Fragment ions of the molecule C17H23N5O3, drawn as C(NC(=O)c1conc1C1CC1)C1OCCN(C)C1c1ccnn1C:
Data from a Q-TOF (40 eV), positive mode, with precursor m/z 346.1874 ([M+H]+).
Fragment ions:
194.130 186
182.129 67
136.040 279
135.093 63
125.072 999
112.076 743
109.077 139
108.045 125
95.060 84
86.060 178
83.060 51
80.050 51
CCS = 183.9
